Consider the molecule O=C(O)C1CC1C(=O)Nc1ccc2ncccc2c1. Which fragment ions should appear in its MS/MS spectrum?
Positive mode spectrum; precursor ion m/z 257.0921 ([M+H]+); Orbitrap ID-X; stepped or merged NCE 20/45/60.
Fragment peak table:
257.0917(100) <C14H13N2O3+>
145.0762(43) <C9H9N2+>
171.0555(34) <C10H7N2O+>
146.0601(20)
117.0574(14)
144.0684(11) <C9H8N2+>
239.0817(7) <C14H11N2O2+>
213.1026(5) <C13H13N2O+>
128.0496(4) <C9H6N+>
211.0870(4) <C13H11N2O+>
118.0652(4)
183.0920(3) <C12H11N2+>
